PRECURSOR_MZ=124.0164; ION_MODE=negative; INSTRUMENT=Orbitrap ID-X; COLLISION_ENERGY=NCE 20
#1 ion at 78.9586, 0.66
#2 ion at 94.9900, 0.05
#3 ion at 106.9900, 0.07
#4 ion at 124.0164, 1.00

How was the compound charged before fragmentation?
[M-H]-
Determine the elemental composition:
C2H8NO3P
Major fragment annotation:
106.9900 C2H4O3P-, 94.9900 CH4O3P-, 78.9586 O3P-
Anyone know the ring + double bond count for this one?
0
Substance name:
(2-Aminoethyl)phosphonic acid
Candidate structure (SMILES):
OP(=O)(O)CCN
Where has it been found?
Homo sapiens, Euphausia superba
